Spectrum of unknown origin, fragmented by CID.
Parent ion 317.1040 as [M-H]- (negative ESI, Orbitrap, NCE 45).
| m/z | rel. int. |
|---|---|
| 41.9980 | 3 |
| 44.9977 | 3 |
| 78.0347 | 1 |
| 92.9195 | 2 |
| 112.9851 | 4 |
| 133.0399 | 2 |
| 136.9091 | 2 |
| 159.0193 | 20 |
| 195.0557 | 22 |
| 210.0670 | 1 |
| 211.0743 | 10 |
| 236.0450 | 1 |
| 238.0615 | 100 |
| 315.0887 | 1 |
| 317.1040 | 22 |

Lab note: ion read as [M-H]-, so M = 317.1040 + 1.0073 = 318.1113 Da.
Considering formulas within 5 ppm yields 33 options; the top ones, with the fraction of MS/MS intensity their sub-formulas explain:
C18H14N4O2 -1.3 ppm, 96%
C13H15ClN8 +1.4 ppm, 90%
C9H16FN8O2P -1.6 ppm, 96%
C10H16ClFN8O -2.2 ppm, 93%
C15H15FN4O3 -4.8 ppm, 95%
Coverage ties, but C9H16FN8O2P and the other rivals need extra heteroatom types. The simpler C18H14N4O2 is right (-1.3 ppm; RDBE 14).
Interpretation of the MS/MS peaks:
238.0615 C13H8N3O2-, loss of C5H5N
211.0743 C12H9N3O-, loss of C6H4NO
195.0557 C12H7N2O-, loss of C6H6N2O
159.0193 C8H3N2O2-, loss of C10H10N2
41.9980 CNO-, loss of C17H13N3O; cyanate
Bond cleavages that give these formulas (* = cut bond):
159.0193 *C(=O)Nc1ccccc1NC(*)=O
Pretty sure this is c1ncccc1C(=O)Nc1ccccc1NC(=O)c1cccnc1 - formula checks out as C18H14N4O2.
